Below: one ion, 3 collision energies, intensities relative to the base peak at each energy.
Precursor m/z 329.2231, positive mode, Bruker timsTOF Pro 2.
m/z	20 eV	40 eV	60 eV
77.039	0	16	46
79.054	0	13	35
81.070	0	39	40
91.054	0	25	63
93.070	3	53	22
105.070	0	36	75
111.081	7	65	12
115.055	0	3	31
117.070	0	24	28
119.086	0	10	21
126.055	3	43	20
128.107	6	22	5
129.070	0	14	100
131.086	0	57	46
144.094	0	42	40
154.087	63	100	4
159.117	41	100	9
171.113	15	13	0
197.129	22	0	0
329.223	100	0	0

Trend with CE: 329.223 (C20H29N2O2+) dominant early, 129.070 (C10H9+) dominant late.
Adduct: [M+H]+
Fragments: 197.129 C10H17N2O2+; 171.113 C8H15N2O2+; 159.117 C12H15+; 154.087 C8H12NO2+; 144.094 C11H12+; 131.086 C10H11+; 129.070 C10H9+; 128.107 C7H14NO+
Formula: C20H28N2O2
Name: N-{1-[2-(3-methylphenyl)cyclopropyl]ethyl}-2-oxa-7-azaspiro[4.4]nonane-7-carboxamide
Smiles: O1CCC2(CCN(C(=O)NC(C)C3CC3c3cccc(C)c3)C2)C1
